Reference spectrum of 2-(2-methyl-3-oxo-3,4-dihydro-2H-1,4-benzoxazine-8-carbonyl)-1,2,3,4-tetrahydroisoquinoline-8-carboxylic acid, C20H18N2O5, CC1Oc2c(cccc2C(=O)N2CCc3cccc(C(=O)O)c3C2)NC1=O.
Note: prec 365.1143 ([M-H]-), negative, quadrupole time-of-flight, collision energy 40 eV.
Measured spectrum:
high | 160.0405
mid | 134.0250 / 144.0451 / 162.0564 / 249.1030 / 303.1125 / 321.1227
low | 103.0553 / 205.0615 / 267.1143 / 293.1291 / 306.1007
Ion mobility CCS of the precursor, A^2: 185.4
